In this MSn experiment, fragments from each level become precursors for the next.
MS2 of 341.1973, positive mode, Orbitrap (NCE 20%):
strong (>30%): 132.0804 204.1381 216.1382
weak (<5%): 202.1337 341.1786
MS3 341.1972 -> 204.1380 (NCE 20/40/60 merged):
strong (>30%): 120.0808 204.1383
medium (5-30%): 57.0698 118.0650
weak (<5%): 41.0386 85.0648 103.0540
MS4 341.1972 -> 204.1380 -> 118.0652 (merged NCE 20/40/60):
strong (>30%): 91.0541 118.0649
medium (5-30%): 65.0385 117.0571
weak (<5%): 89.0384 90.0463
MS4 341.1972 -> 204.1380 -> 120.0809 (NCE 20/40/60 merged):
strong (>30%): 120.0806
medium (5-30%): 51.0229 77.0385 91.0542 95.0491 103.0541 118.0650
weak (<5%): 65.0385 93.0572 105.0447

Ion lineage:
C19H25N4O2+ -(C6H7N3O)-> C13H18NO+ -(C5H10O)-> C8H8N+
C19H25N4O2+ -(C6H7N3O)-> C13H18NO+ -(C5H8O)-> C8H10N+
{"adduct": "[M+H]+", "formula": "C19H24N4O2", "smiles": "CC(C)CC(=O)N1CCc2cc(CNC(=O)c3ccnn3C)ccc21", "name": "1-METHYL-N-{[1-(3-METHYLBUTANOYL)-2,3-DIHYDRO-1H-INDOL-5-YL]METHYL}-1H-PYRAZOLE-5-CARBOXAMIDE"}
